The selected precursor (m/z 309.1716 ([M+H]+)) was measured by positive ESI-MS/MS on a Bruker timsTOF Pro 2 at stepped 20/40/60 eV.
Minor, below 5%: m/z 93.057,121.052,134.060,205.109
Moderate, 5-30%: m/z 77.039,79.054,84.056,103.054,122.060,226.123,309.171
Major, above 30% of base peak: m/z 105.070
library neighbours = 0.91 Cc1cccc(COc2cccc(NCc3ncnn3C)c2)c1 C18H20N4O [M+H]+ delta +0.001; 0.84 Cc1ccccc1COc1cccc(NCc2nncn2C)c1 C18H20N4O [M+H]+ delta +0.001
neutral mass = 308.1637
candidate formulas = C15H21FN4O2 (-1.7 ppm), C18H20N4O (+2.0 ppm), C11H17FN10 (+7.0 ppm); 25 CHNOPSFCl formulas within 10 ppm
formula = C18H20N4O
precursor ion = C18H21N4O+
smiles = Cc1ccccc1COc1cccc(NCc2ncnn2C)c1
